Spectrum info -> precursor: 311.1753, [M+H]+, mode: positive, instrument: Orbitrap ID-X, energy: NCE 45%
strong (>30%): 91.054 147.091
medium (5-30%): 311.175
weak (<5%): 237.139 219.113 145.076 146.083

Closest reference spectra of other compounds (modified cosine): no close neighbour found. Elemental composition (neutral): C19H22N2O2. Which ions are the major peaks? 147.091 C9H11N2+; 91.054 C7H7+. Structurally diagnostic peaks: 91.054 = benzyl/tropylium. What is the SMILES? Cc1cc2ncn(CC(O)COCc3ccccc3)c2cc1C.
